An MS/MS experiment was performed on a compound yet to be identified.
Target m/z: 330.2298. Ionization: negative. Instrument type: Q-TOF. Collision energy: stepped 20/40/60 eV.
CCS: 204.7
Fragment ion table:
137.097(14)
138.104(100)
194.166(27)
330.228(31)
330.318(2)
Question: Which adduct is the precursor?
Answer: [M-H]-
Question: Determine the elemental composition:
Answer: C18H29N5O
Question: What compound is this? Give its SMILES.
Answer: Cn1ccc(CNC(=O)Nc2cc(C(C)(C)C)nn2C(C)(C)C)c1
